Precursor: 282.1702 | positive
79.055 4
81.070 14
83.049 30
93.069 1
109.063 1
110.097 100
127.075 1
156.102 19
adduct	[M+H]+
formula	C15H23NO4
groups	carboxylic acid; amide; pyrrolidine
smiles	O=C(O)C1C2CCCC2CN1C(=O)CCC1CCOC1
name	2-[3-(oxolan-3-yl)propanoyl]-octahydrocyclopenta[c]pyrrole-1-carboxylic acid
instrument	Bruker timsTOF Pro 2
collision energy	40 eV
ccs	165.4
